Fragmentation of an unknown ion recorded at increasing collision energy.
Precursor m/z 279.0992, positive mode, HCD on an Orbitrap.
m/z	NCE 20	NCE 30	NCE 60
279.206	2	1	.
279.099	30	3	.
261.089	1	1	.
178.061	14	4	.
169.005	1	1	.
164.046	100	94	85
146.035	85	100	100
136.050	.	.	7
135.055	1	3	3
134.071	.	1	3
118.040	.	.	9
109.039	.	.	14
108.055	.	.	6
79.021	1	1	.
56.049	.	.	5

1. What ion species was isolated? [M+H]+
2. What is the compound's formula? C14H10N6O
3. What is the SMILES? O=C(Nc1ccc2cn[nH]c2c1)c1cnn2cccnc12
